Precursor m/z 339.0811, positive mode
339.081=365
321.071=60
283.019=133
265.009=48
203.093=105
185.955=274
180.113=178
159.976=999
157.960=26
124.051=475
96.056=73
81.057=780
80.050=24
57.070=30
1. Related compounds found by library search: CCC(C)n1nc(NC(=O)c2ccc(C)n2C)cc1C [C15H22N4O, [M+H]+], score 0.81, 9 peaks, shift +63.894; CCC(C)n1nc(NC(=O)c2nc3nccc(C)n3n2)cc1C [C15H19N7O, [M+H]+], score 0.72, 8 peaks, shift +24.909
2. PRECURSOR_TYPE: [M+H]+
3. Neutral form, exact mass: 338.0742
4. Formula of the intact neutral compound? C14H19BrN4O
5. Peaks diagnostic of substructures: 57.070 = butyl cation
6. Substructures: amide; pyrazole; aryl bromide
7. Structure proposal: CCC(C)n1nc(NC(=O)c2cc(Br)cn2C)cc1C
8. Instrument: Orbitrap ID-X
9. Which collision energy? stepped or merged NCE 20/30/60
